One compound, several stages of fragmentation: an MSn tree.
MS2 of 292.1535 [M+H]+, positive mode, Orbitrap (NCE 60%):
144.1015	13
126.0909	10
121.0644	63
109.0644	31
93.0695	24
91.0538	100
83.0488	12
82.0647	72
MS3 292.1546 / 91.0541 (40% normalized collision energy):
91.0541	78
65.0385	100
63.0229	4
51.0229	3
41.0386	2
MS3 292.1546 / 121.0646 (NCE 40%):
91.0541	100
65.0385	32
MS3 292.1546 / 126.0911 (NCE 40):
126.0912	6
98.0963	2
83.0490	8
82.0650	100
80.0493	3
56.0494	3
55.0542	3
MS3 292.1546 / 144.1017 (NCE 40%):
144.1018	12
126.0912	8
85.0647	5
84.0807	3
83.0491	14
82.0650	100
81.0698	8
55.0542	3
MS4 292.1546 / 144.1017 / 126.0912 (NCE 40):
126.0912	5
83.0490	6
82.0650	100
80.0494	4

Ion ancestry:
C16H22NO4+, minus C9H15NO4 gives C7H7+
C16H22NO4+, minus C8H13NO3 gives C8H9O+
C16H22NO4+, minus C9H10O3 gives C7H12NO+
C16H22NO4+, minus C9H8O2 gives C7H14NO2+, minus H2O gives C7H12NO+
What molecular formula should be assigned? C16H21NO4. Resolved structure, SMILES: COc1ccccc1CC(=O)N1CCC(CC(=O)O)CC1.
